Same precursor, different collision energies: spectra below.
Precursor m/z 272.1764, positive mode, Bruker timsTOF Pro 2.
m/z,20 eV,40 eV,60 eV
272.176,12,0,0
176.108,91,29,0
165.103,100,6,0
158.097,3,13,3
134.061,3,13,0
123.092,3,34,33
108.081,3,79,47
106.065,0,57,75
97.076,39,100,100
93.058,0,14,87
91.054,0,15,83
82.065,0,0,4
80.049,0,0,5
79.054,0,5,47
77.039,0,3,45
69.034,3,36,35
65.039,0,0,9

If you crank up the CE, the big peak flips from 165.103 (C9H13N2O+) to 97.076 (C5H9N2+).
Adduct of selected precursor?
[M+H]+
Give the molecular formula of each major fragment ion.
176.108 C11H14NO+, 165.103 C9H13N2O+, 158.097 C11H12N+, 134.061 C8H8NO+, 123.092 C7H11N2+, 108.081 C7H10N+, 106.065 C7H8N+, 97.076 C5H9N2+
Formula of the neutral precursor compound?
C16H21N3O
Putative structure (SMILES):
Cc1ccc(NC(=O)CC(C)n2nc(C)cc2C)cc1
